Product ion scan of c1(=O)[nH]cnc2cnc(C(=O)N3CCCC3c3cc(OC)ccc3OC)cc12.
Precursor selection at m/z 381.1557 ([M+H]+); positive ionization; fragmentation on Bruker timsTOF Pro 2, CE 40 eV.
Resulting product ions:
1) 121.0654 = 0.38 [C8H9O+]
2) 137.0603 = 0.19 [C8H9O2+]
3) 146.0353 = 1.00 [C7H4N3O+]
4) 149.0602 = 0.15 [C9H9O2+]
5) 160.0888 = 0.37
6) 174.0301 = 0.91 [C8H4N3O2+]
7) 176.0835 = 0.33
8) 191.1070 = 0.78 [C12H15O2+]
CCS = 184.1
